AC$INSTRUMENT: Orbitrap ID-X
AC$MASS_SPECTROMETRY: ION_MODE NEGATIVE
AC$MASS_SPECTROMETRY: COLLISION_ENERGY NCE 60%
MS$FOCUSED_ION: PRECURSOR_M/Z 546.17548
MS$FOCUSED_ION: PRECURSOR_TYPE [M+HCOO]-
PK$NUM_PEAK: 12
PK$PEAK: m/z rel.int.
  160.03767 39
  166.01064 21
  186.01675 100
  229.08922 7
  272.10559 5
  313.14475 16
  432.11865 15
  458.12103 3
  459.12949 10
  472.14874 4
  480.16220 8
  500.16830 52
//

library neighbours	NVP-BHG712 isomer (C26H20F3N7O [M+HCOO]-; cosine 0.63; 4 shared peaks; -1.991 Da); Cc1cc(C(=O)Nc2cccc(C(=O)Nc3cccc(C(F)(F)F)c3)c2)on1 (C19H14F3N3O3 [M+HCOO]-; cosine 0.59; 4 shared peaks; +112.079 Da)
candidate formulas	C28H22F3N5O (-0.7 ppm), C17H33ClFN7O3S2 (+2.8 ppm), C16H34F2NO12P (-2.8 ppm), C25H32ClN5S2 (-3.0 ppm), C17H33ClN5O8P (+3.5 ppm); 161 CHNOPSFCl formulas within 5 ppm
formula	C28H22F3N5O
fragments	500.16830 C28H21F3N5O-, 313.14475 C20H17N4-, 186.01675 C8H3F3NO-, 166.01064 C8H2F2NO-, 160.03767 C7H5F3N-
name	FGFR1/DDR2 inhibitor 1
smiles	Cc1ccc(C(=O)Nc2cccc(C(F)(F)F)c2)cc1-c1ccc2c(-c3cnn(C4CC4)c3)n[nH]c2c1
